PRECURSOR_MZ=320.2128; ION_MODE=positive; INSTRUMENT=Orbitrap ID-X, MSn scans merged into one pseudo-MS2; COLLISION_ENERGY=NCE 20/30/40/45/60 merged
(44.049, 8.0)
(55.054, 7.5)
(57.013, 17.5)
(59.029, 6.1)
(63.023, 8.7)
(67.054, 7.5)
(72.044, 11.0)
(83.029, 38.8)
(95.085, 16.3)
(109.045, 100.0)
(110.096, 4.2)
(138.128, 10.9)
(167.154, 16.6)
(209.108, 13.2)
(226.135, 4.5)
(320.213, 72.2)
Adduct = [M+H]+
Candidate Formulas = C8H24F3N9O (-0.2 ppm), C18H26FN3O (-1.5 ppm), C21H25N3 (+2.1 ppm), C13H26F5N3 (+2.6 ppm), C20H30ClN (-3.6 ppm); 7 CHNOPSFCl formulas within 5 ppm
Formula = C18H26FN3O
Fragments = 209.108 C11H14FN2O+, 167.154 C10H19N2+, 138.128 C9H16N+, 109.045 C7H6F+, 95.085 C7H11+, 72.044 C3H6NO+, 63.023 C5H3+, 44.049 C2H6N+
Smiles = O=C(CN1CCNCC12CCCCC2)NCc1ccc(F)cc1
